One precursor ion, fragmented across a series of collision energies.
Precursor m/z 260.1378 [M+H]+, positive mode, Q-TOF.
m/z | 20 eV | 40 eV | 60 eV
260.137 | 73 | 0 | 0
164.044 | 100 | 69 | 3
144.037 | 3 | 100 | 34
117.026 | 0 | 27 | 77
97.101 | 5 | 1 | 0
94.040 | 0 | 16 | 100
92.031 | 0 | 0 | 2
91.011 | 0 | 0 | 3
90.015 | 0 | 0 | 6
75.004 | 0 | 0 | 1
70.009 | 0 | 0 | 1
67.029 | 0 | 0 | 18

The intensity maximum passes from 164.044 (C5H5F3N3+) at low energy to 94.040 (C4H4N3+) at high energy.
FORMULA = C12H16F3N3
SMILES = FC(F)(F)c1ccnc(NC2CCCCCC2)n1
